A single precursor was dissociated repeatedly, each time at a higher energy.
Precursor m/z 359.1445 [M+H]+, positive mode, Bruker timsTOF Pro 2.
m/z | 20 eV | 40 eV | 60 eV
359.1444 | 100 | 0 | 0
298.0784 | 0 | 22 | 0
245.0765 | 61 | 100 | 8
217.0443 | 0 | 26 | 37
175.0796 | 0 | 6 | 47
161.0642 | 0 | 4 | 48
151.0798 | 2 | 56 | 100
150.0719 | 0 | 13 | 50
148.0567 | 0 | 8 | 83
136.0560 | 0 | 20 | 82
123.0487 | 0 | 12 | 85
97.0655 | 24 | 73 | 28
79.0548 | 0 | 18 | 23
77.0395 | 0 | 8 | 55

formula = C16H23FN2O4S
smiles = CNS(=O)(=O)c1ccc(N2CC(C)OC3(CCOCC3)C2)c(F)c1
